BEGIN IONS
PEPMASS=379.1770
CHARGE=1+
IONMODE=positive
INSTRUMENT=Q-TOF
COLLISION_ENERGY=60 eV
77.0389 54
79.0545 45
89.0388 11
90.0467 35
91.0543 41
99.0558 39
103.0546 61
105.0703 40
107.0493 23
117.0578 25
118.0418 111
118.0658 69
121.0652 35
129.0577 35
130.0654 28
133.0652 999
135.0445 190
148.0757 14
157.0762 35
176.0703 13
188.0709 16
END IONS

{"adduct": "[M+H]+", "formula": "C21H22N4O3", "precursor_ion": "C21H23N4O3+", "fragments": "129.0577 C9H7N+, 118.0658 C8H8N+, 105.0703 C8H9+, 103.0546 C8H7+, 99.0558 C4H7N2O+, 91.0543 C7H7+, 79.0545 C6H7+, 77.0389 C6H5+", "smiles": "COc1ccc(-c2cnc(CNc3ccccc3CN3CCNC3=O)o2)cc1"}
